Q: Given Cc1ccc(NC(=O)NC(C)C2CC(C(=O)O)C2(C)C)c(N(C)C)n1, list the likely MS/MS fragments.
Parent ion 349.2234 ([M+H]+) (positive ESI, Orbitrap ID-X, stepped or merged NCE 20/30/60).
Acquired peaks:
152.118;100 <C8H14N3+>
178.098;95 <C9H12N3O+>
137.094;55 <C7H11N3+>
349.223;36 <C18H29N4O3+>
163.074;31 <C8H9N3O+>
109.076;17 <C6H9N2+>
135.055;10 <C7H7N2O+>
135.079;6 <C7H9N3+>
109.101;5 <C8H13+>
172.133;5 <C9H18NO2+>
67.054;5 <C5H7+>
134.071;4 <C7H8N3+>
150.102;4 <C8H12N3+>
108.068;4 <C6H8N2+>
136.087;3 <C7H10N3+>
93.057;2 <C6H7N+>
